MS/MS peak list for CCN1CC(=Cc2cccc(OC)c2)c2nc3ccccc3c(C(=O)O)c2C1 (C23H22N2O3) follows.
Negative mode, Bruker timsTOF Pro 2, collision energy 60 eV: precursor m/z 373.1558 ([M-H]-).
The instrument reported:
mz;rel. int. %;assignment
166.066;34;C12H8N-
167.060;19;C11H7N2-
193.076;14;C13H9N2-
229.090;7;
258.092;26;C18H12NO-
270.096;9;
272.107;9;C19H14NO-
283.087;100;C19H11N2O-
284.094;66;C19H12N2O-
285.104;80;C19H13N2O-
298.111;7;C20H14N2O-
299.122;27;C20H15N2O-
Ion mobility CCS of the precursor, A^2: 201.9
